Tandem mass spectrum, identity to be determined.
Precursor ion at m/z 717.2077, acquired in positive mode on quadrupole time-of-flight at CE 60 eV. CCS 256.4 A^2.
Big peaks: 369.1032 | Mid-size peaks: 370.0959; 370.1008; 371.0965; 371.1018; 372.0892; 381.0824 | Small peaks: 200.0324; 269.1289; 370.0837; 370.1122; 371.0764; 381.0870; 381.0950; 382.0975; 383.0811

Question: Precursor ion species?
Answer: [2M+H]+
Question: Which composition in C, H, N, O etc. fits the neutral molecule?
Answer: C18H18N2O4S
Question: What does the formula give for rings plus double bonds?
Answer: 11
Question: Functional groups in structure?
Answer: amide; sulfone; nitrile; benzene ring
Question: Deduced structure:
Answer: CS(=O)(=O)c1ccccc1C(=O)Nc1cccc(OCCCC#N)c1
